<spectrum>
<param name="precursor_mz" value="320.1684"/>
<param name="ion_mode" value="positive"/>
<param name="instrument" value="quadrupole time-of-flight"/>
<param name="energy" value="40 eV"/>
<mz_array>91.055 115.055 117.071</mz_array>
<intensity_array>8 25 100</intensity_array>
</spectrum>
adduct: [M+H]+
neutral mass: 319.1606
formula: C18H25NO2S
fragments: 117.071 C9H9+, 115.055 C9H7+, 91.055 C7H7+
smiles: O=C(C(C)S(=O)CC=Cc1ccccc1)N1CCC(C)CC1
